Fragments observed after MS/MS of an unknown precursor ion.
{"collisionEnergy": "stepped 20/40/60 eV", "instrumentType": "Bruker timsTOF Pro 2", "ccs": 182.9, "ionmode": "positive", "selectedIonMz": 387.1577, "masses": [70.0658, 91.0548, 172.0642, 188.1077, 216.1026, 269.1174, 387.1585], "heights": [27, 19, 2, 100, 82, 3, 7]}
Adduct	[M+H]+
Formula	C20H23ClN4O2
Smiles	O=C(C1CCCN1C(=O)Cc1ccccc1)N1CCC(n2cc(Cl)cn2)C1
